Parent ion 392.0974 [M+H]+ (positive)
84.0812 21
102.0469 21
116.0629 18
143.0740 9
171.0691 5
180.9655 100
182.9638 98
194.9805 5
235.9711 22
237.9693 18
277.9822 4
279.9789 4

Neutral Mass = 391.0895
Formula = C18H22BrN3O2
Smiles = CNC1CCCN(C(=O)CCc2ncc(-c3ccccc3Br)o2)C1
Name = 3-[5-(2-bromophenyl)-1,3-oxazol-2-yl]-1-[3-(methylamino)piperidin-1-yl]propan-1-one
Instrument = Bruker timsTOF Pro 2
Collision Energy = 60 eV
Ccs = 183.5
